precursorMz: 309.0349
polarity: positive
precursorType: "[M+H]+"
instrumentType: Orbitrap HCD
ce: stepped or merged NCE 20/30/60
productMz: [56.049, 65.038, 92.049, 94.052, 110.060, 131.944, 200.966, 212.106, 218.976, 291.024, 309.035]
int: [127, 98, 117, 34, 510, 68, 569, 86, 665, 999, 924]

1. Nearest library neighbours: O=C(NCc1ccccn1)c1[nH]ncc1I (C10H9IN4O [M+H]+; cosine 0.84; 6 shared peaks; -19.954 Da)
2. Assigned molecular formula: C12H13BrN4O
3. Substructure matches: amide, pyridine, pyrazole, aryl bromide
4. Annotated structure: Cc1c(Br)c(C(=O)NCc2ccccn2)nn1C
